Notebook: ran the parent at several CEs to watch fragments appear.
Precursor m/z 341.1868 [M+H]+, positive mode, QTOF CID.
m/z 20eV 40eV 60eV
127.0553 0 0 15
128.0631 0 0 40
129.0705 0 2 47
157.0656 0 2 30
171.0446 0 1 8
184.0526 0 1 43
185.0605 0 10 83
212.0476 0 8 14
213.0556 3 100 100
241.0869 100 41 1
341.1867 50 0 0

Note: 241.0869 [C15H13O3+] is the top peak at low CE, replaced by 213.0556 [C13H9O3+] once the energy is high.
Fragment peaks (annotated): 241.0869 C15H13O3+; 213.0556 C13H9O3+; 185.0605 C12H9O2+; 184.0526 C12H8O2+; 157.0656 C11H9O+
MolecularFormula: C20H24N2O3
Tentative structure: C1CN(C(=O)c2ccccc2Oc2ccccc2OCC)CCC1N
